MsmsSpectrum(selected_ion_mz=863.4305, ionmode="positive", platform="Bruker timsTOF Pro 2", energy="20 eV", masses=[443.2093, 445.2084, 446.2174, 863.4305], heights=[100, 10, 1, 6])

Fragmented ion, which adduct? [2M+Na]+. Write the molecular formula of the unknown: C21H32N4O3S.
